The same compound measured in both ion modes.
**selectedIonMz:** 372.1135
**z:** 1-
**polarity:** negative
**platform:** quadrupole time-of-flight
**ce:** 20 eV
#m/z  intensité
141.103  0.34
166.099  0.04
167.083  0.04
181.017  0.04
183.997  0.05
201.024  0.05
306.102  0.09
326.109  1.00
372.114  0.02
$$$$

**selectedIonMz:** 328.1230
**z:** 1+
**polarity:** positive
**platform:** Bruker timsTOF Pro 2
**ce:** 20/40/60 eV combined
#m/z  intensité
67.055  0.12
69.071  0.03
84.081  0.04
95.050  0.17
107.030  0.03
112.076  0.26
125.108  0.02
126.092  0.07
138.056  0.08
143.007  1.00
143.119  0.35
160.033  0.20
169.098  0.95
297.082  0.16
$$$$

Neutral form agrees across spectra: 327.1153 from 372.1135 as [M+HCOO]-; 327.1157 from 328.1230 as [M+H]+.
Formula: C15H19ClFN3O2
Fragments: from the [M+H]+ precursor, 169.098 C8H13N2O2+; 160.033 C7H8ClFN+; 143.119 C7H15N2O+; 143.007 C7H5ClF+; 112.076 C6H10NO+
Smiles: CNC(=O)C1CCCC1NC(=O)NCc1ccc(Cl)cc1F
